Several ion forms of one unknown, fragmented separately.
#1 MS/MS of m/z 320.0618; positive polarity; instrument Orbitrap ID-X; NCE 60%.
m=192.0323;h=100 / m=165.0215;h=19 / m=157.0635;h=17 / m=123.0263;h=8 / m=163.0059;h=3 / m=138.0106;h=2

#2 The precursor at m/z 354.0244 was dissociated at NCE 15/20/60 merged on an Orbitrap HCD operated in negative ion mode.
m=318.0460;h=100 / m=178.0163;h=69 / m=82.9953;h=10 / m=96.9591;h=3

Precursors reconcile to 319.0545 from 320.0618 as [M+H]+; 319.0550 from 354.0244 as [M+Cl]-.
Formula	C15H14ClN3OS
Fragments	from the [M+H]+ precursor, 192.0323 C9H7ClN3+; 165.0215 C8H6ClN2+; 157.0635 C9H7N3+; 123.0263 C7H7S+
Smiles	OC(CCNc1ncnc2ccc(Cl)cc12)c1ccsc1
